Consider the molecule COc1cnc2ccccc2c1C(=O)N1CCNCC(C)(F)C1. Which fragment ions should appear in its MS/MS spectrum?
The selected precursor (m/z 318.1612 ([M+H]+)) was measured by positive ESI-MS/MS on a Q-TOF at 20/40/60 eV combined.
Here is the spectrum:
- intense, 30-100%: 143.037 [C9H5NO+]	160.076 [C10H10NO+]	186.056 [C11H8NO2+]	229.097 [C13H13N2O2+]	298.155 [C17H20N3O2+]	318.162 [C17H21FN3O2+]
- moderate, 5-30%: 115.042 [C5H6FNO+]	117.058 [C5H8FNO+]	128.050 [C9H6N+]	130.065 [C9H8N+]	145.052 [C9H7NO+]	158.060 [C10H8NO+]	185.071 [C11H9N2O+]
- faint, 0-5%: 82.065 [C5H8N+]	94.065 [C6H8N+]	111.092 [C6H11N2+]	170.047 [C10H6N2O+]	172.038 [C10H6NO2+]	286.135 [C16H17FN3O+]
Ion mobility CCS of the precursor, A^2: 171.2
